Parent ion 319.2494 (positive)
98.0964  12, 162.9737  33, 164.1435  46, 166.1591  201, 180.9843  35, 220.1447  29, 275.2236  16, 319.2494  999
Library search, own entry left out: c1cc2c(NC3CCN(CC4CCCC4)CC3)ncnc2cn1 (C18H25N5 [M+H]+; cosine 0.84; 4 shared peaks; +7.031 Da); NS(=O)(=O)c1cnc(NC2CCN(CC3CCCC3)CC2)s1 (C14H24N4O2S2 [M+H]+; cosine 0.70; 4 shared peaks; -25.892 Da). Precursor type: [M+H]+. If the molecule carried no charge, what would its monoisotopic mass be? 318.2420. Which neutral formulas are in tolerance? C18H30N4O (+0.5 ppm), C18H38S2 (+2.0 ppm), C16H35N2O2P (-4.7 ppm), C17H34O5 (+4.7 ppm); 5 CHNOPSFCl formulas within 5 ppm. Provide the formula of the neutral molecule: C18H30N4O. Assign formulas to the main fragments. 166.1591 C11H20N+, 164.1435 C11H18N+. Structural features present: methoxy; tertiary amine; piperidine; pyrimidine. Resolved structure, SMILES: COCc1nc(C)cc(NC2CCN(CC3CCCC3)CC2)n1. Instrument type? Orbitrap ID-X. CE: NCE 20%.
